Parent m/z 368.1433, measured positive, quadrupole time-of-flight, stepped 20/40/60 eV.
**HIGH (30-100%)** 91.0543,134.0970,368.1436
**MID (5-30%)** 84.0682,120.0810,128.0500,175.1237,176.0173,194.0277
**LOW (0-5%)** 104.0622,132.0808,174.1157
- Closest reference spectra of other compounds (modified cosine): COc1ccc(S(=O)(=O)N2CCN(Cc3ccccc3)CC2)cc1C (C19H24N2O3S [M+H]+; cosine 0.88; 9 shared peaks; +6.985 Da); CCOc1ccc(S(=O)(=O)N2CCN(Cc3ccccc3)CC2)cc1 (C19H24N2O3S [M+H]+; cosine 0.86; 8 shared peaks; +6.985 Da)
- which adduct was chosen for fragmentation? [M+H]+
- Formula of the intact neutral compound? C20H21N3O2S
- Any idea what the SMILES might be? O=S(=O)(c1cccc2cccnc12)N1CCN(Cc2ccccc2)CC1
